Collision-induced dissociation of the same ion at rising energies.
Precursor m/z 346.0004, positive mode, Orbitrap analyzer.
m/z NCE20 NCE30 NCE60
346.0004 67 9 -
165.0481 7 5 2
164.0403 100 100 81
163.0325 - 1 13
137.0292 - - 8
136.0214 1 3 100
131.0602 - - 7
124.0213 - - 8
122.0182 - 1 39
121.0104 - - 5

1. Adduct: [M+H]+
2. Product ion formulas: 164.0403 C8H8N2S+; 163.0325 C8H7N2S+
3. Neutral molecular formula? C15H12BrN3S
4. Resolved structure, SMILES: Cn1c(=NN=Cc2ccc(Br)cc2)sc2ccccc21
